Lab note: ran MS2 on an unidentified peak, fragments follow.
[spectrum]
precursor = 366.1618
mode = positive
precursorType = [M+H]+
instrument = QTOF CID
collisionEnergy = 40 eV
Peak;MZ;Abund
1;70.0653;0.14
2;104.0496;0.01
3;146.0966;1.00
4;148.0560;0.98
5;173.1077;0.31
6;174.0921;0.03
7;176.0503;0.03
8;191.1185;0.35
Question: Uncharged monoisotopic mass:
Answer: 365.1540
Question: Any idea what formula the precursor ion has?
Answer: C21H21FN3O2+
Question: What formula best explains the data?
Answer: C21H20FN3O2
Question: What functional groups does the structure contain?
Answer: amide; lactam; benzene ring; indole; aryl fluoride
Question: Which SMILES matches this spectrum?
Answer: C1(=O)C(NC(=O)Cc2c[nH]c3ccc(F)cc23)CCCN1c1ccccc1
Question: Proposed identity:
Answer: 2-(5-fluoro-1H-indol-3-yl)-N-(2-oxo-1-phenylpiperidin-3-yl)acetamide
